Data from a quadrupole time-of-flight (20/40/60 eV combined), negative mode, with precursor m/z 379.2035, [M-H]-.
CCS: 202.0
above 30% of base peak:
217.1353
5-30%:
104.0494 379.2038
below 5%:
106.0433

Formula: C23H28N2O3
Smiles: CCOc1ccc(CC(=O)N2CCC(C(=O)NCc3ccccc3)CC2)cc1
Name: N-benzyl-1-[2-(4-ethoxyphenyl)acetyl]piperidine-4-carboxamide
